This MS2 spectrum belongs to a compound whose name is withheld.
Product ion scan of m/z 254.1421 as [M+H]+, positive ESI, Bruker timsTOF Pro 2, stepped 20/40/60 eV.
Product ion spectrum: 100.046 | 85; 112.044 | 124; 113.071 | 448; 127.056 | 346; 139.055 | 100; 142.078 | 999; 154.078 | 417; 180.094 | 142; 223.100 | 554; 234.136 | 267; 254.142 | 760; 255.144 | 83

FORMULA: C11H16FN5O
RDBE: 6
GROUPS: aniline nitrogen; urea; pyrimidine; aryl fluoride
SMILES: N1(c2ncnc(CC)c2F)CC(NC(=O)NC)C1
